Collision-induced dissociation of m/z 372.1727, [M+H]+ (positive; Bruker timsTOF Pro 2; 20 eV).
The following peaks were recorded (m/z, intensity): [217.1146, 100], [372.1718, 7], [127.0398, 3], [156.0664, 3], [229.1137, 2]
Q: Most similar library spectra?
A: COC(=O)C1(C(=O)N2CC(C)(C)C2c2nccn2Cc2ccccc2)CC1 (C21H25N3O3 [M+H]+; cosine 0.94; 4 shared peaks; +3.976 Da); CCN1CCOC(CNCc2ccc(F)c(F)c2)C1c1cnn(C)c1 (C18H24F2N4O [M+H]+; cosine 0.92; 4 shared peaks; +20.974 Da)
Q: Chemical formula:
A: C20H22FN3O3
Q: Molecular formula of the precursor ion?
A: C20H23FN3O3+
Q: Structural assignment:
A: c1(-n2ccnc2C2N(C(=O)C3(C(=O)OC)CC3)CC2(C)C)ccc(F)cc1
